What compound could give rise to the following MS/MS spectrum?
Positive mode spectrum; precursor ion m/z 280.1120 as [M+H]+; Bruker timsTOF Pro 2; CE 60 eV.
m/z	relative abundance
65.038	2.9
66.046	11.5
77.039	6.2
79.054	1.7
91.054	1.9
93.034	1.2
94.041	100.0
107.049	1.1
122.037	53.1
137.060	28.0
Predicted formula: C13H17N3O2S
Structure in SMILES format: CCCc1nnc(NCc2ccc(OC)c(O)c2)s1
